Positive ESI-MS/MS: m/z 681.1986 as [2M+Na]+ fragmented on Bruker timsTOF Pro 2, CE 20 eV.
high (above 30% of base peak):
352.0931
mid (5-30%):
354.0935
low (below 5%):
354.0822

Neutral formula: C13H19N3O5S.
